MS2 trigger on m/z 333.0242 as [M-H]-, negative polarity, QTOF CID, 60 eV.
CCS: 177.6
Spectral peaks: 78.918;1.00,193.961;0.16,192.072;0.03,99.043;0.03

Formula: C15H15BrN2O2
Precursor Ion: C15H14BrN2O2-
Fragments: 193.961 C8H5BrN-, 78.918 Br-
Diagnostic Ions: 78.918 = bromide
Groups: amide; alcohol; benzene ring; indole; pyrrolidine; aryl bromide
Smiles: O=C(c1cc2c(Br)cccc2[nH]1)N1CC(O)C2(CC2)C1
